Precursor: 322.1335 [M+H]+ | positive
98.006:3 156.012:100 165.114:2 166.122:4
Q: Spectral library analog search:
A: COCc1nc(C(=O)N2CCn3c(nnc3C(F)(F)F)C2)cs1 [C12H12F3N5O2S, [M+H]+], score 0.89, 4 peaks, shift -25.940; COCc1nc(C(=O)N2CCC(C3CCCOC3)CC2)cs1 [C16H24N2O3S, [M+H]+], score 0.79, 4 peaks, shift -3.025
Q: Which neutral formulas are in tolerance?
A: C14H19N5O2S (+0.9 ppm), C11H20FN5O3S (-2.7 ppm), C9H20ClN9S (+3.5 ppm), C13H24Cl2F3N (+7.6 ppm); 44 CHNOPSFCl formulas within 10 ppm
Q: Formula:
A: C14H19N5O2S
Q: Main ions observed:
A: 156.012 C6H6NO2S+
Q: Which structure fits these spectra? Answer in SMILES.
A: COCc1nc(C(=O)N2CCn3c(nnc3C(C)C)C2)cs1
Q: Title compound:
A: 2-(methoxymethyl)-4-[3-(propan-2-yl)-5H,6H,7H,8H-[1,2,4]triazolo[4,3-a]pyrazine-7-carbonyl]-1,3-thiazole
Q: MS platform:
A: Bruker timsTOF Pro 2
Q: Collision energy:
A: 40 eV
Q: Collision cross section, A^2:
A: 173.6
